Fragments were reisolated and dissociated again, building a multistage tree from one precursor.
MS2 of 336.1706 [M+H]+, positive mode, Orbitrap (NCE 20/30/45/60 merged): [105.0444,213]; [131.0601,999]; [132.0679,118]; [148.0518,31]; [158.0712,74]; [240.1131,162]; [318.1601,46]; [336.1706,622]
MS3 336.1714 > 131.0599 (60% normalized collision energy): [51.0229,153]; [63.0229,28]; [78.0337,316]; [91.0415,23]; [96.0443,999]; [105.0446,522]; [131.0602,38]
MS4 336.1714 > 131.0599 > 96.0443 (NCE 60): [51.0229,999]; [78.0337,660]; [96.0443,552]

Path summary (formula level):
C20H22N3O2+ -(C12H15NO2)-> C8H7N2+
1. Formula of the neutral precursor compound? C20H21N3O2
2. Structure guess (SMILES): O=C(Nc1cccc(OCc2cn3ccccc3n2)c1)C1CCCC1
